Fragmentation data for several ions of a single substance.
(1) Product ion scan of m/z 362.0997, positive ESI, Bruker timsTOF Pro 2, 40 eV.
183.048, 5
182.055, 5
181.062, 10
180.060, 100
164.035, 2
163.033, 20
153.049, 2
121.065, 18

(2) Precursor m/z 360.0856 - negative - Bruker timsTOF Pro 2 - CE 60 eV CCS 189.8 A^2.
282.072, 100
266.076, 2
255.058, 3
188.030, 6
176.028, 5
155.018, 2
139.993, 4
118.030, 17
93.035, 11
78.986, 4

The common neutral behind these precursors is 361.0924 from 362.0997 as [M+H]+; 361.0929 from 360.0856 as [M-H]-.
Question: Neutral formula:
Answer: C17H19N3O2S2
Question: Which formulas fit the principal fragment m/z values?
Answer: from the [M+H]+ precursor, 183.048 C9H11O2S+; 180.060 C8H10N3S+; 163.033 C8H7N2S+
Question: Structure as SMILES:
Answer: S(C)(=O)(=O)c1ccc(C(C)Nc2ncnc3sc(C)c(C)c23)cc1
